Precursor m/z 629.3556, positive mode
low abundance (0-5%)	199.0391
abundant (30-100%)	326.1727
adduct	[2M+Na]+
formula	C18H25NO3
fragments	326.1727 C18H25NNaO3+
smiles	CCN(C(=O)CCc1ccccc1C(=O)O)C1CCCCC1
instrument	Bruker timsTOF Pro 2
collision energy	20/40/60 eV combined
ccs	255.6
